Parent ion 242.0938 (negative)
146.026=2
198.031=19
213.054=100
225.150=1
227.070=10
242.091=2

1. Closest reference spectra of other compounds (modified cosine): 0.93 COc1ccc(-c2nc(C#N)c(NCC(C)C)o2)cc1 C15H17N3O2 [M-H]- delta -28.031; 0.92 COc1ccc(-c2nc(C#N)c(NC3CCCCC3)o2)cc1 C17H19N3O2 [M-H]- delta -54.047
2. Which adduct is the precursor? [M-H]-
3. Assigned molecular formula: C13H13N3O2
4. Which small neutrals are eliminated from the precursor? CH3 (a methyl radical) to 227.070
5. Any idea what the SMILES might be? CCNc1oc(-c2ccc(OC)cc2)nc1C#N
6. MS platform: Bruker timsTOF Pro 2
7. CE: 20 eV
8. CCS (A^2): 159.3
